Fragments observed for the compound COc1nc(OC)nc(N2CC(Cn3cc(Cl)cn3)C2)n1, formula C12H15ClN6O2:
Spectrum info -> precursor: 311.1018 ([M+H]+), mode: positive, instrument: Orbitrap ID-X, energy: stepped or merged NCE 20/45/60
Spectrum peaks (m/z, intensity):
moz=57.0445 | intensity=3,
moz=68.0492 | intensity=3,
moz=69.0444 | intensity=22,
moz=71.0601 | intensity=5,
moz=72.0441 | intensity=6,
moz=83.0237 | intensity=4,
moz=95.0600 | intensity=3,
moz=109.0757 | intensity=6,
moz=115.0055 | intensity=22,
moz=119.0601 | intensity=3,
moz=127.0180 | intensity=3,
moz=140.0452 | intensity=4,
moz=152.0817 | intensity=4,
moz=155.0369 | intensity=23,
moz=157.0719 | intensity=7,
moz=169.0720 | intensity=19,
moz=209.1035 | intensity=13,
moz=311.1018 | intensity=100
